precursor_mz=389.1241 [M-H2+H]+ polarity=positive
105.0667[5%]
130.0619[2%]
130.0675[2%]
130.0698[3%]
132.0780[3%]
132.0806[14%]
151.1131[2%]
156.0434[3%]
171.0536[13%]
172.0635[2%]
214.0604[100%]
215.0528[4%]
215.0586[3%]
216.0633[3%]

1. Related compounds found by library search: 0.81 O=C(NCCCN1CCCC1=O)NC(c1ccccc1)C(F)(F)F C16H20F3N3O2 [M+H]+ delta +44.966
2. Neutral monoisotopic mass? 390.1328
3. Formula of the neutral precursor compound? C21H18N4O4
4. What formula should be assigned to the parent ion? C21H17N4O4+
5. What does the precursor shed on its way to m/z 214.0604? C10H9NO2
6. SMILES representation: NC(=O)c1cc(C(=O)N2Cc3ccccc3CC2C(=O)O)nn1-c1ccccc1
7. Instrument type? Bruker timsTOF Pro 2
8. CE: 40 eV
